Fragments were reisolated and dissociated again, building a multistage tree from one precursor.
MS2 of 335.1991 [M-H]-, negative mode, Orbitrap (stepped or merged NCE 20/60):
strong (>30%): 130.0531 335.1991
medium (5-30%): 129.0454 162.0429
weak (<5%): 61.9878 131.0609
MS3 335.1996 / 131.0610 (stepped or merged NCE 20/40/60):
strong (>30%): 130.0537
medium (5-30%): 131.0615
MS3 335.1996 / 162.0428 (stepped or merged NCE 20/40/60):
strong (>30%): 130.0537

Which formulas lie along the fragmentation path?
C19H23N6-, minus C11H16N4 gives C8H7N2-
1. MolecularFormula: C19H24N6
2. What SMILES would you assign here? CCc1cc(N2CCC(NCc3ccc4nc[nH]c4c3)CC2)ncn1
